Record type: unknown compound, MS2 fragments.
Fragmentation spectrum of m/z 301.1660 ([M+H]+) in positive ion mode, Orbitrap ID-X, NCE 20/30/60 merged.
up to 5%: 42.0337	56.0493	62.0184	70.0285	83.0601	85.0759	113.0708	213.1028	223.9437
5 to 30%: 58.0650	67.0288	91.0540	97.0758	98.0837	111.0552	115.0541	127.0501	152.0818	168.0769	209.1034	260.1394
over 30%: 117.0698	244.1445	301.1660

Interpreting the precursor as [M+H]+ gives M = 301.1660 - 1.0073, i.e. 300.1587 Da.
Candidate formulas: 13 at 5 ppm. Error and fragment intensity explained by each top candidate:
C16H20N4O2 +0.3 ppm, 99%
C8H22ClFN8O -0.6 ppm, 64%
C8H24N6O4S +2.5 ppm, 50%
C11H21ClN8 +3.2 ppm, 82%
C13H21FN4O3 -3.5 ppm, 58%
The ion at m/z 111.0552 discriminates the candidates: C16H20N4O2 gives C5H7N2O+, while C11H21ClN8 offers no subformula.
Top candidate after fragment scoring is C16H20N4O2 at +0.3 ppm with RDBE 9.
So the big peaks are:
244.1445 C14H18N3O+, loss of C2H3NO
152.0818 C7H10N3O+, loss of C9H11NO
117.0698 C9H9+, loss of C7H12N4O2
91.0540 C7H7+, loss of C9H14N4O2; benzyl/tropylium
58.0650 C3H8N+, loss of C13H13N3O2
The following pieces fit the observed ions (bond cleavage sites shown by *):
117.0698 *CC(*)Cc1ccccc1
91.0540 *Cc1ccccc1
58.0650 *CCN(*)C
Final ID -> Cc1nonc1C(=O)N1CCN(C)C(Cc2ccccc2)C1 | C16H20N4O2
